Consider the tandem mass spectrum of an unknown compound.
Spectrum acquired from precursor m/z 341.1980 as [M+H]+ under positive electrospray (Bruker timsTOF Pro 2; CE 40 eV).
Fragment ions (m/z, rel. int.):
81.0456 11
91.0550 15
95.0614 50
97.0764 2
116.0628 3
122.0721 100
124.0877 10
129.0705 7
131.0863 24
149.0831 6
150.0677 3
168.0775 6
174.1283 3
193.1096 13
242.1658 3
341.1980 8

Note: [M+H]+ assumed; M = 341.1980 - 1.0073 = 340.1907 Da.
37 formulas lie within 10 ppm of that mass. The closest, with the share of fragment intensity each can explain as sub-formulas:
C16H25FN4O3 -1.0 ppm, 99%
C19H24N4O2 +2.3 ppm, 100%
C14H25ClN8 +4.9 ppm, 96%
C12H21FN10O +6.9 ppm, 97%
C16H28N4O2S -7.6 ppm, 99%
Fragment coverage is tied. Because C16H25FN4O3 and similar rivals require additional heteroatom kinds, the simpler C19H24N4O2 is chosen (+2.3 ppm; RDBE 10).
My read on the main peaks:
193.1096 C9H13N4O+, loss of C10H12O
131.0863 C10H11+, loss of C9H14N4O2
122.0721 C6H8N3+, loss of C13H17NO2
95.0614 C5H7N2+, loss of C14H18N2O2
91.0550 C7H7+, loss of C12H18N4O2; benzyl/tropylium
Fragment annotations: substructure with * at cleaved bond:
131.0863 *CC(*)CCc1ccccc1
122.0721 *c1cc(C)nc(NC)n1
95.0614 *c1cc(C)nc(*)n1
91.0550 *Cc1ccccc1
Thus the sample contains N,4-dimethyl-6-[2-(2-phenylethyl)morpholine-4-carbonyl]pyrimidin-2-amine (C19H24N4O2), drawn as CNc1nc(C)cc(C(=O)N2CCOC(CCc3ccccc3)C2)n1.
